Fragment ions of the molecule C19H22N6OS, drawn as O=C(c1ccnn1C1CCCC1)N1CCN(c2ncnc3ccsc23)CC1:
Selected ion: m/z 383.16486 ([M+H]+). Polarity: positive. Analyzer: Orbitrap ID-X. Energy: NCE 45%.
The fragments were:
**INTENSE (30-100%)** 315.10254, 221.08571, 178.04332, 164.08176, 95.02377
**MODERATE (5-30%)** 163.08646, 138.06602, 113.03433
